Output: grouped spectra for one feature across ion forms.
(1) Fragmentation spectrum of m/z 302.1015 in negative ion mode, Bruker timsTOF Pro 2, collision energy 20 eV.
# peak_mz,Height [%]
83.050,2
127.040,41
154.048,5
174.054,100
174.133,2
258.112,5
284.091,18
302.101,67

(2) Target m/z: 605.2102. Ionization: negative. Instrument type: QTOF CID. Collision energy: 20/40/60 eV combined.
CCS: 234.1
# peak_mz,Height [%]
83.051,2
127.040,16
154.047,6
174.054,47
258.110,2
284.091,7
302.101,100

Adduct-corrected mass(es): 303.1088 from 302.1015 as [M-H]-; 303.1087 from 605.2102 as [2M-H]-.
{"formula": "C14H16F3NO3", "fragments": "from the [M-H]- precursor, 284.091 C14H13F3NO2-, 258.112 C13H15F3NO-, 174.054 C8H7F3N-, 127.040 C6H7O3-", "smiles": "Cc1ccc(C(F)(F)F)cc1NC(=O)CC(C)(C)C(=O)O"}
